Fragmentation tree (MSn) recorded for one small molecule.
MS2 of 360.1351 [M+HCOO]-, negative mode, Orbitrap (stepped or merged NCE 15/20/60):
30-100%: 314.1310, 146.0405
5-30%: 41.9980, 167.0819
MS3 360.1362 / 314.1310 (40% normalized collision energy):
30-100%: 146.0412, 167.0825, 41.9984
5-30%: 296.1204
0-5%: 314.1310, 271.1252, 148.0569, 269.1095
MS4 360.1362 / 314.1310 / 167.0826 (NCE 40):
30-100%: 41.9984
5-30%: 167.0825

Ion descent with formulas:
C18H19FN3O4-, minus CH2O2 gives C17H17FN3O2-, minus C9H6FN gives C8H11N2O2-
{"formula": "C17H18FN3O2", "smiles": "C1CCCC(NC(=O)c2cnc3ccc(F)cc3c2)(C(N)=O)C1"}
